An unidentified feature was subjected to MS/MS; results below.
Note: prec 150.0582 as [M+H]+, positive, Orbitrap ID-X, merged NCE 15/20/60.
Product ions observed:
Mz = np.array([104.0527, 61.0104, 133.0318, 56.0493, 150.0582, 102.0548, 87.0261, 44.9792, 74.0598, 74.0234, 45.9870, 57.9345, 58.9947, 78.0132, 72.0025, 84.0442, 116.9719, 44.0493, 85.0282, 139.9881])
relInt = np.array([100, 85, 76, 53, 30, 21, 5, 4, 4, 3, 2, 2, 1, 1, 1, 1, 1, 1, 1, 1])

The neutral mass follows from [M+H]+ as 150.0582 - 1.0073 = 149.0509 Da.
Against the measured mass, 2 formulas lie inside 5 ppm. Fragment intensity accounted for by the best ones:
C5H11NO2S -0.8 ppm, 99%
C3H5F2N5 -2.5 ppm, 36%
m/z 104.0527 cannot arise from C3H5F2N5, but from C5H11NO2S it is readily C4H10NS+.
In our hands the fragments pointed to C5H11NO2S: -0.8 ppm, RDBE 1.
Peak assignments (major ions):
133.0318 C5H9O2S+, loss of ammonia (H3N)
104.0527 C4H10NS+, loss of formic acid (or H2O + CO) (CH2O2)
102.0548 C4H8NO2+, loss of methanethiol (CH4S)
61.0104 C2H5S+, loss of C3H7NO2
56.0493 C3H6N+, loss of C2H6O2S
Fragment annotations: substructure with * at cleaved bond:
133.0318 *C(CCSC)C(=O)O
104.0527 *C(N)CCSC
102.0548 *CCC(N)C(=O)O
56.0493 *CCC(*)N
Assign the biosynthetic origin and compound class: Amino acids and Peptides / Small peptides
The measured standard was methionine (C5H11NO2S), SMILES CSCCC(N)C(=O)O.
